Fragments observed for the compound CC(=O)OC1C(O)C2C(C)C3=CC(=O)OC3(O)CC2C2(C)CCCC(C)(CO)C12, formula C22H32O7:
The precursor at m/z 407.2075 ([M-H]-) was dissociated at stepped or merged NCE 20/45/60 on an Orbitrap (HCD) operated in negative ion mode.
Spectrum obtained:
small peaks [below 5%]: [83.050 [C5H7O-] / 97.066 [C6H9O-] / 107.050 [C7H7O-] / 163.113 [C11H15O-] / 165.128 [C11H17O-] / 177.128 [C12H17O-] / 229.159 [C16H21O-] / 231.174 [C16H23O-] / 271.169 [C18H23O2-] / 285.185 [C19H25O2-]]
mid-size peaks [5-30%]: [106.042 [C7H6O-] / 121.066 [C8H9O-] / 255.174 [C18H23O-] / 273.185 [C18H25O2-] / 363.216 [C21H31O5-]]
big peaks [above 30% of base peak]: [59.013 [C2H3O2-] / 303.195 [C19H27O3-] / 407.205 [C22H31O7-]]
